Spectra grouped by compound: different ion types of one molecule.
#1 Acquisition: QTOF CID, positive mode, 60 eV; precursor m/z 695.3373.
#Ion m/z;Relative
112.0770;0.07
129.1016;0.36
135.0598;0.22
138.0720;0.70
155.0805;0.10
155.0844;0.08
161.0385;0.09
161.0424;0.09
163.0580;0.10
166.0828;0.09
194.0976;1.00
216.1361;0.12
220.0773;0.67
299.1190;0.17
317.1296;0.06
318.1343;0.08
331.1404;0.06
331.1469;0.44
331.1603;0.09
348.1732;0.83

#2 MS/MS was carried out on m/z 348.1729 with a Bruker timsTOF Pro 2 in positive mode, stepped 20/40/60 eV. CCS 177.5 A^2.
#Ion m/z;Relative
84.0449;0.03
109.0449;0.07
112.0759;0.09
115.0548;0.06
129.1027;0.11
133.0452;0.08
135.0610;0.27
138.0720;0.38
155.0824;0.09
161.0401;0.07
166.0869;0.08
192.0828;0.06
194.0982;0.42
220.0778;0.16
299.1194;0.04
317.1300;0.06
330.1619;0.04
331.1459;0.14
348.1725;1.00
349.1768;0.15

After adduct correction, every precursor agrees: 347.1650 from 695.3373 as [2M+H]+; 347.1656 from 348.1729 as [M+H]+.
Q: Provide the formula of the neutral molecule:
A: C18H22FN3O3
Q: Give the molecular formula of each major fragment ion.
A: from the [M+H]+ precursor, 331.1459 C18H20FN2O3+; 220.0778 C12H11FNO2+; 194.0982 C11H13FNO+; 138.0720 C8H9FN+; 135.0610 C9H8F+
Q: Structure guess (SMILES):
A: CN1C(=O)CC(C(=O)NC2CCNC(=O)CC2)C1c1ccc(F)cc1
